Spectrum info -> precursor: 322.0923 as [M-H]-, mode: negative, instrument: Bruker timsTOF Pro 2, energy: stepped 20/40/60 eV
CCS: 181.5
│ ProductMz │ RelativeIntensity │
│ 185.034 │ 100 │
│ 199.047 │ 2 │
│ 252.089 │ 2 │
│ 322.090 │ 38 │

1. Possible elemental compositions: C14H12F3N5O (+0.6 ppm), C11H13F4N5O2 (-3.0 ppm), C8H14F5N5O3 (-6.5 ppm); 55 CHNOPSFCl formulas within 10 ppm
2. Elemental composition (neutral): C14H12F3N5O
3. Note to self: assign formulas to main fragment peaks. 185.034 C8H4F3N2-
4. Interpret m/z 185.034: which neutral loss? C6H7N3O
5. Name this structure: N-(1-methyl-1H-pyrazol-4-yl)-2-[2-(trifluoromethyl)-1H-1,3-benzodiazol-1-yl]acetamide
6. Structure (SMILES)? Cn1cc(NC(=O)Cn2c(C(F)(F)F)nc3ccccc32)cn1
